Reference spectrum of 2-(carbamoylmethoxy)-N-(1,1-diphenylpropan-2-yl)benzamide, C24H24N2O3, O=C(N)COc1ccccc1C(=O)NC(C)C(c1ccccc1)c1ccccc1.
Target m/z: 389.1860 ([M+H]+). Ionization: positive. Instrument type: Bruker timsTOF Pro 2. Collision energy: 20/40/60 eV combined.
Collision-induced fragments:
91.0547/0.250 = C7H7+;93.0339/0.052 = C6H5O+;115.0548/0.050 = C9H7+;117.0704/0.122 = C9H9+;121.0290/1.000 = C7H5O2+;150.0556/0.124 = C8H8NO2+;178.0504/0.200 = C9H8NO3+;195.1173/0.185 = C15H15+;212.1435/0.065 = C15H18N+;344.1650/0.075 = C23H22NO2+;372.1590/0.050 = C24H22NO3+;389.1863/0.206 = C24H25N2O3+
CCS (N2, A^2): 197.4
